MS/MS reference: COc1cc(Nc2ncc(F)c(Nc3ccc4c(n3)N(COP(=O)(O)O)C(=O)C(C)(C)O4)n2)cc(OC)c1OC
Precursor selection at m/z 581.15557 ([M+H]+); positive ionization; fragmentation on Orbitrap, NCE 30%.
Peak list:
TALL [over 30%]: 483.17853 [C23H24FN6O5+]
MEDIUM [5 to 30%]: 365.07846, 463.17123
